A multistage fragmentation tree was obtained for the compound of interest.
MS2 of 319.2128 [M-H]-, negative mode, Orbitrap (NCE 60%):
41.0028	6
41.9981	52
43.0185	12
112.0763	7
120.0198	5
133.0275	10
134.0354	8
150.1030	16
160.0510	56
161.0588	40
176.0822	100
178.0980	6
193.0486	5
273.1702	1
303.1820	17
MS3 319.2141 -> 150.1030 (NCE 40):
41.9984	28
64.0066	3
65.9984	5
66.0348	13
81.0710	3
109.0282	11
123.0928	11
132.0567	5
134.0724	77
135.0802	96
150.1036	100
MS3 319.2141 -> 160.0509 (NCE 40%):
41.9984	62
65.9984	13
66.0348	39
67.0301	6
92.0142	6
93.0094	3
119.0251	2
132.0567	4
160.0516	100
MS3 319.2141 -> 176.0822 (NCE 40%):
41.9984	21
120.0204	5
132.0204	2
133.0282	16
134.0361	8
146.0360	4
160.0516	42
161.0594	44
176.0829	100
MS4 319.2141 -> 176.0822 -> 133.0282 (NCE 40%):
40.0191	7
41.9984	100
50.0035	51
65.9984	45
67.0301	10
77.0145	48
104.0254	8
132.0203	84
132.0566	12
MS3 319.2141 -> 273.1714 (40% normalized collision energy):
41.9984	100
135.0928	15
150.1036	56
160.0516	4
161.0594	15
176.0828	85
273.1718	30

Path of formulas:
C17H27N4O2- -(C9H15NO2)-> C8H12N3-
C17H27N4O2- -(C9H21NO)-> C8H6N3O-
C17H27N4O2- -(C8H17NO)-> C9H10N3O- -(C3H7)-> C6H3N3O-
C17H27N4O2- -(C2H6O)-> C15H21N4O-
{"formula": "C17H28N4O2", "smiles": "c1nc(C(C)(C)C)ncc1NC(=O)N1CCCC(COCC)C1"}
